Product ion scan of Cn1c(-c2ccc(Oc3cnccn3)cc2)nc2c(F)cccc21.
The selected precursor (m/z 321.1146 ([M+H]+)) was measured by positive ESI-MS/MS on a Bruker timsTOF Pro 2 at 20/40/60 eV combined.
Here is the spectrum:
x = 124.056 y = 5 | x = 211.067 y = 5 id = C13H8FN2+ | x = 213.083 y = 4 id = C13H10FN2+ | x = 223.067 y = 4 id = C14H8FN2+ | x = 224.075 y = 8 id = C14H9FN2+ | x = 225.082 y = 12 id = C14H10FN2+ | x = 226.089 y = 9 id = C14H11FN2+ | x = 251.086 y = 16 | x = 266.109 y = 8 | x = 278.096 y = 17 | x = 293.120 y = 52 id = C17H14FN4+ | x = 321.115 y = 100 id = C18H14FN4O+
